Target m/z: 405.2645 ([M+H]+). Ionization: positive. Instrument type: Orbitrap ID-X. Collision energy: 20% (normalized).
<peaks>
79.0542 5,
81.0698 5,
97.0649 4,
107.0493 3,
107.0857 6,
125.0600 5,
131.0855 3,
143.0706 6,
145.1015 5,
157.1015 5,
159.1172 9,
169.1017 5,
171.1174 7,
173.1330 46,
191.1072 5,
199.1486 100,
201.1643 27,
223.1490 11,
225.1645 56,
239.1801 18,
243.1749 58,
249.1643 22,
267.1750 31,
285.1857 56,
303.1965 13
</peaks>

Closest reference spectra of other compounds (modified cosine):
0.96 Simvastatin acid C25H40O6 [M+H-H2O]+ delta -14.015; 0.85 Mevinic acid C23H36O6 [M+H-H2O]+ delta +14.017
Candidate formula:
C24H36O5
Class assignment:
Delta valerolactones
Name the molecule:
lovastatin
SMILES:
CCC(C)C(=O)OC1CC(C)C=C2C=CC(C)C(CCC3CC(O)CC(=O)O3)C21
